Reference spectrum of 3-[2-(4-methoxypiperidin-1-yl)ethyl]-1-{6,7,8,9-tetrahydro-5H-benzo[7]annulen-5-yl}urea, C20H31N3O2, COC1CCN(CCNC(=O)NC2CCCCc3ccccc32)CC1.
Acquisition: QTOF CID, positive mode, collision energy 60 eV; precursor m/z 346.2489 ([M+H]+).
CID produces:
87.055 1.000
91.055 0.458
105.070 0.363
115.055 0.186
117.070 0.748
130.078 0.288
142.123 0.344
145.102 0.858
